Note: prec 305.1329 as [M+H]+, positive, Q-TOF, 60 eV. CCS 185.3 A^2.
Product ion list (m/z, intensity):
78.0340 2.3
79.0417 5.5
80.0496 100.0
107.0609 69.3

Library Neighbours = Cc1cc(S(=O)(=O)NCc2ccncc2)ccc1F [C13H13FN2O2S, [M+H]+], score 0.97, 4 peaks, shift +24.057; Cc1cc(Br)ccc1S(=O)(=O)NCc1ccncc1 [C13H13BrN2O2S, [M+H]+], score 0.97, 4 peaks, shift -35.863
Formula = C16H20N2O2S
Fragments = 107.0609 C6H7N2+, 80.0496 C5H6N+, 79.0417 C5H5N+
Smiles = CC(C)(C)c1ccc(S(=O)(=O)NCc2ccncc2)cc1
